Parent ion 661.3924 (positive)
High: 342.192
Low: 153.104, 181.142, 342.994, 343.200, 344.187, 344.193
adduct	[2M+Na]+
formula	C16H25N5O2
precursor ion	C32H50N10NaO4+
rdbe	7
groups	amide, lactam
smiles	c1(CCNC(=O)CN2CCCCC2=O)nnc2n1CCCCC2
instrument	Bruker timsTOF Pro 2
collision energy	20/40/60 eV combined
ccs	251.3
